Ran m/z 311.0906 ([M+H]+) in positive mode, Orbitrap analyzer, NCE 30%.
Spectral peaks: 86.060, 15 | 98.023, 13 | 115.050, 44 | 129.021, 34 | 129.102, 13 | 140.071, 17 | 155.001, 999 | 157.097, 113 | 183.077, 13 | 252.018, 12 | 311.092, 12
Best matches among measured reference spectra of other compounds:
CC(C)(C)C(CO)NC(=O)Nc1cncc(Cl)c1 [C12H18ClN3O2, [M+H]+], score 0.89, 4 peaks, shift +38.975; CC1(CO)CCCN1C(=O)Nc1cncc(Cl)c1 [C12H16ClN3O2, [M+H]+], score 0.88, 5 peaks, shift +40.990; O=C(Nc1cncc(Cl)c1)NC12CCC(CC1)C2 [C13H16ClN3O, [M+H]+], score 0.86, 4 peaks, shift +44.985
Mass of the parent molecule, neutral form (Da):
310.0833
Which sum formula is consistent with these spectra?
C13H15ClN4O3
Degree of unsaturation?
8
Tentative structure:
CC(C)N1C(=O)CC(NC(=O)Nc2cncc(Cl)c2)C1=O
